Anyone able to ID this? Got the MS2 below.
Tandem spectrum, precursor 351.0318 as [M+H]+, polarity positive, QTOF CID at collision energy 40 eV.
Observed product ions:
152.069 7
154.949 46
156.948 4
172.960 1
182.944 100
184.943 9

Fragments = 182.944 C7H4BrO+, 154.949 C6H4Br+, 152.069 C6H9F3N+
Formula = C13H14BrF3N2O
Smiles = NC1CCC(C(F)(F)F)N(C(=O)c2cccc(Br)c2)C1
